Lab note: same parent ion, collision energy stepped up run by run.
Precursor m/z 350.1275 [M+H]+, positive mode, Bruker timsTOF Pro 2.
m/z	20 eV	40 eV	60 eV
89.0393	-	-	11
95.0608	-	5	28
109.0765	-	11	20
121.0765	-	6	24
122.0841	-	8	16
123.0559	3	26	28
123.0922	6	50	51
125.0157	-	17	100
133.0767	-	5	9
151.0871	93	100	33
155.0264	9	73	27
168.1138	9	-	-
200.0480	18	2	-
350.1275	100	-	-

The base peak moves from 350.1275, C17H21ClN3O3+, at the lowest energy to 125.0157, C7H6Cl+, at the highest.
Q: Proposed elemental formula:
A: C17H20ClN3O3
Q: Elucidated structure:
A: COc1cccc(Cl)c1CC(=O)NC1(c2nc(C)c[nH]2)CCOC1
